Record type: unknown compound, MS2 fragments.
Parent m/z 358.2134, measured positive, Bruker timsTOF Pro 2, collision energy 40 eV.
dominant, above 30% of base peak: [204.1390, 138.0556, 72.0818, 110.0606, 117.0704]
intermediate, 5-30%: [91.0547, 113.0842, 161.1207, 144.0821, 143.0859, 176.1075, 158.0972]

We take [M+H]+, so the intact neutral weighs 358.2134 - 1.0073 = 357.2061 Da.
For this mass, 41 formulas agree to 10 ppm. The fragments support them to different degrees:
C13H27N9OS +0.5 ppm, 100%
C17H28FN3O4 -0.7 ppm, 95%
C20H27N3O3 +2.5 ppm, 100%
C14H28N7O2P +5.4 ppm, 100%
C13H24FN9O2 +6.8 ppm, 100%
Result: C20H27N3O3 (+2.5 ppm, RDBE 9). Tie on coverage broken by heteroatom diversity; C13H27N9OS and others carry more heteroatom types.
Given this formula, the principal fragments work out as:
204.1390 C13H18NO+, loss of C7H10N2O2
161.1207 C11H15N+, loss of C9H13N2O3
144.0821 C10H10N+, loss of C10H18N2O3
138.0556 C7H8NO2+, loss of C13H20N2O
117.0704 C9H9+, loss of C11H19N3O3
113.0842 C6H11NO+, loss of C14H17N2O2
110.0606 C6H8NO+, loss of C14H20N2O2
91.0547 C7H7+, loss of C13H21N3O3; benzyl/tropylium
72.0818 C4H10N+, loss of C16H18N2O3
Substructure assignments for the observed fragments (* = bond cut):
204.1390 *CC1OCCN(CC)C1c1ccccc1
161.1207 *CCN(CC)C(*)c1ccccc1
144.0821 *CN(CC)C(*)c1ccccc1
138.0556 *C(=O)Cc1c(C)noc1C
Hit: 2-(3,5-dimethyl-1,2-oxazol-4-yl)-N-{[(2S,3S)-4-ethyl-3-phenylmorpholin-2-yl]methyl}acetamide, C20H27N3O3, CCN1CCOC(CNC(=O)Cc2c(C)noc2C)C1c1ccccc1
